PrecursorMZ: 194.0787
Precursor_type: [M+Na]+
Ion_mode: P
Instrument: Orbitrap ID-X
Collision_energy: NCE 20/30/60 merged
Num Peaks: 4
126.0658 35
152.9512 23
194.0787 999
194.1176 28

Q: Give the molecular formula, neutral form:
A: C8H13NO3
Q: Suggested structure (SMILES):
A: CC(CC(=O)O)N1CCCC1=O
